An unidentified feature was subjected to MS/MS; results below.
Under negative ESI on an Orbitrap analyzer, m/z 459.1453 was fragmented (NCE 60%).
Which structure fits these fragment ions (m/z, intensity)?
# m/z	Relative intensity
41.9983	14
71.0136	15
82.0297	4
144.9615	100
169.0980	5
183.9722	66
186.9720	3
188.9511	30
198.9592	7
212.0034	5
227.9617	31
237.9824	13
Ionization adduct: [M-H]-. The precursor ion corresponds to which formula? C21H29Cl2N2O5-. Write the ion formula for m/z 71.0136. C3H3O2-. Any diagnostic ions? 41.9983 = cyanate. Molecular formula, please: C21H30Cl2N2O5. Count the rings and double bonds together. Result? 7. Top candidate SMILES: CCCCCN(CCCOC)C(=O)C(CCC(=O)O)NC(=O)c1ccc(Cl)c(Cl)c1. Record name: Loxiglumide.
